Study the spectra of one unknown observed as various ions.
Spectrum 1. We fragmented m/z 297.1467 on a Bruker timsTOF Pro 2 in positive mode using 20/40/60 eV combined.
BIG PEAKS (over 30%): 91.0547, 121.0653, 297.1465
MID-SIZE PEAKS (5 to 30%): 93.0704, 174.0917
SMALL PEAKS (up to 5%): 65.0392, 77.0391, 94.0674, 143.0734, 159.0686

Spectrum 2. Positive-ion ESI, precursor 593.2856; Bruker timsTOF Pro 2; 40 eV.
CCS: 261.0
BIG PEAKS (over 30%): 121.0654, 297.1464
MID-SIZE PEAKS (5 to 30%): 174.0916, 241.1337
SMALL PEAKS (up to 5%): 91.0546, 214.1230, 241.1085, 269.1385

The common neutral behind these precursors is 296.1394 from 297.1467 as [M+H]+, 296.1392 from 593.2856 as [2M+H]+.
Formula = C15H16N6O
Fragments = from the [2M+H]+ precursor, 297.1464 C15H17N6O+; 174.0916 C11H12NO+; 121.0654 C8H9O+; 91.0546 C7H7+
Smiles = n1nnn2nc(N(Cc3ccccc3OC)C3CC3)ccc12
Name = N-cyclopropyl-N-[(2-methoxyphenyl)methyl]-[1,2,3,4]tetrazolo[1,5-b]pyridazin-6-amine
